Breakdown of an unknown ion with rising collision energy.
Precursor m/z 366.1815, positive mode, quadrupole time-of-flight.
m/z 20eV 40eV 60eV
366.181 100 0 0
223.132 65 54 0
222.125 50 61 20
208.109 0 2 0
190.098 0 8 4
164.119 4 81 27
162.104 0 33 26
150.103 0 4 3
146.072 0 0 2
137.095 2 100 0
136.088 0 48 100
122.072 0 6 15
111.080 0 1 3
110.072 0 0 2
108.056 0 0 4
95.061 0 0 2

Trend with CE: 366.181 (C21H24N3O3+) dominant early, 136.088 (C7H10N3+) dominant late.
Q: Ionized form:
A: [M+H]+
Q: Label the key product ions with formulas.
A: 222.125 C11H16N3O2+; 164.119 C9H14N3+; 162.104 C9H12N3+; 136.088 C7H10N3+; 122.072 C6H8N3+
Q: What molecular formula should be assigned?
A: C21H23N3O3
Q: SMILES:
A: n1nc2n(c1C(C)Oc1ccc3ccccc3c1)CCC(C(=O)OC)CC2
Q: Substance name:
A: methyl 3-[1-(naphthalen-2-yloxy)ethyl]-5H,6H,7H,8H,9H-[1,2,4]triazolo[4,3-a]azepine-7-carboxylate
